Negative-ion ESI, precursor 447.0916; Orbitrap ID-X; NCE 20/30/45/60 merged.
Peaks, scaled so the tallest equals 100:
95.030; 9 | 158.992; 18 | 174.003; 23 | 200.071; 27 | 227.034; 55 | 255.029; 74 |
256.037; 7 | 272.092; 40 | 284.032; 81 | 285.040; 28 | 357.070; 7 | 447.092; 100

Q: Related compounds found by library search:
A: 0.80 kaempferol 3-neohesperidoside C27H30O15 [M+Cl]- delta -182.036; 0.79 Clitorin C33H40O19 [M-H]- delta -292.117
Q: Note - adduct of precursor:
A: [M-H]-
Q: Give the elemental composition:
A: C21H20O11
Q: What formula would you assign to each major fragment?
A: 285.040 C15H9O6-, 284.032 C15H8O6-, 256.037 C14H8O5-, 255.029 C14H7O5-
Q: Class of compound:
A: Flavonoid glycosides
Q: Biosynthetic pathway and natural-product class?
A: Shikimates and Phenylpropanoids / Flavonoids / Flavonols
Q: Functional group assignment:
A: phenol, alcohol, glycoside, benzene ring
Q: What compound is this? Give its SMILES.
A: C1(O)C(Oc2c(-c3ccc(O)cc3)oc3cc(O)cc(O)c3c2=O)OC(CO)C(O)C1O
Q: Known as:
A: Astragalin
Q: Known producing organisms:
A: Camellia sinensis, Phaseolus vulgaris, Ginkgo biloba and 534 more
